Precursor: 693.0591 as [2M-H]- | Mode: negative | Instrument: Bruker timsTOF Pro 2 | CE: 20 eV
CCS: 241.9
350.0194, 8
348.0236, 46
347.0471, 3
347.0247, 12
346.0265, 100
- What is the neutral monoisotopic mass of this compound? 347.0327
- Provide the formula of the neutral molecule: C14H15Cl2NO5
- For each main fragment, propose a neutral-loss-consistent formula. 346.0265 C14H14Cl2NO5-
